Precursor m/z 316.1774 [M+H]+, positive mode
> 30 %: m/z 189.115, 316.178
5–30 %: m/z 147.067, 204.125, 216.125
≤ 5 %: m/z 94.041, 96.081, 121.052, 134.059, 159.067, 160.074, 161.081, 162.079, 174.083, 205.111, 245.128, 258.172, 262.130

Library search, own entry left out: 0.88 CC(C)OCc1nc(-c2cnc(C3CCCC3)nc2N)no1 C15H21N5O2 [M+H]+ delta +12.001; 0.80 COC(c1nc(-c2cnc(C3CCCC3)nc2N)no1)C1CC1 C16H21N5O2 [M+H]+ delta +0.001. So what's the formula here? C16H21N5O2. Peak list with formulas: 262.130 C12H16N5O2+, 216.125 C11H14N5+, 204.125 C10H14N5+, 189.115 C10H13N4+. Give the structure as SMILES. Nc1nc(C2CCCC2)ncc1-c1noc(COCC2CC2)n1. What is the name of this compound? 2-cyclopentyl-5-{5-[(cyclopropylmethoxy)methyl]-1,2,4-oxadiazol-3-yl}pyrimidin-4-amine. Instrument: Bruker timsTOF Pro 2. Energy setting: stepped 20/40/60 eV. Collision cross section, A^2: 185.1.
